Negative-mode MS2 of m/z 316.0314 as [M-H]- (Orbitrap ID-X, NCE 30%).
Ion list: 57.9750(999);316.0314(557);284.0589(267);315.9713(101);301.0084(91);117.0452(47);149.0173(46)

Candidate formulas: C14H14Cl2FNO2 (+0.4 ppm), C15H12ClN3OS (-0.9 ppm), C7H7F4N5O5 (+1.1 ppm), C10H9F2N5O3S (-2.3 ppm); 32 CHNOPSFCl formulas within 5 ppm. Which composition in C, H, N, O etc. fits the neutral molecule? C15H12ClN3OS. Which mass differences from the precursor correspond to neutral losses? CH3 (a methyl radical) to 301.0084. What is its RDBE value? 11. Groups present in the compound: methoxy; benzene ring; aryl chloride. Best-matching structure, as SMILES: COc1ccc(Cl)cc1-c1n[nH]c(=S)n1-c1ccccc1.
